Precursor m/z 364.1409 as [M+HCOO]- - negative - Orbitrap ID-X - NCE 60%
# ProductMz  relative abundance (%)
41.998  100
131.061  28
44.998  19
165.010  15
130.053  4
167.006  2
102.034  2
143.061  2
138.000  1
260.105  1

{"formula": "C18H17N5O", "smiles": "C(N)(=O)Cn1c(Cn2c(C)nc3ccccc32)nc2ccccc21"}
